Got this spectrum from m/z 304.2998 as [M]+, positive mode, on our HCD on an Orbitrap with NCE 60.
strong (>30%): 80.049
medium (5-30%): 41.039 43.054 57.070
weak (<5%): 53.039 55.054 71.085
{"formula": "C21H38N+", "fragments": "80.049 C5H6N+, 57.070 C4H9+, 43.054 C3H7+", "class": "Pyridines and derivatives / Pyridinium derivatives", "smiles": "CCCCCCCCCCCCCCCC[n+]1ccccc1", "name": "Cetylpyridinium"}
